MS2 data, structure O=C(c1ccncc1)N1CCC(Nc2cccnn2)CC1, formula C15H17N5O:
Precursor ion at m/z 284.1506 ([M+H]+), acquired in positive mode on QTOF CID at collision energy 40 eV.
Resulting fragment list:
106.029 999; 78.034 303; 96.056 138; 135.056 93; 189.102 63
CCS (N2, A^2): 166.6
